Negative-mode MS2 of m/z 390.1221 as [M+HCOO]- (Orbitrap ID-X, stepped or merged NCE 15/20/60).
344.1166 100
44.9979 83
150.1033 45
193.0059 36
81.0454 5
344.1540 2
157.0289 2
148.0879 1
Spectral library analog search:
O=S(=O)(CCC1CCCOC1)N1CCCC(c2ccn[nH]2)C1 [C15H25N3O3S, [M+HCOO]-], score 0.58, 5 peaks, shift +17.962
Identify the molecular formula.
C18H20ClN3O2
Major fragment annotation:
344.1166 C18H19ClN3O2-; 193.0059 C10H6ClO2-; 150.1033 C8H12N3-; 81.0454 C4H5N2-
What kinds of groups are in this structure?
amide, benzene ring, piperidine, pyrazole, aryl chloride
Translate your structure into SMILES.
O=C(Cc1cc(Cl)cc2c1OCC2)N1CCCC(c2ccn[nH]2)C1
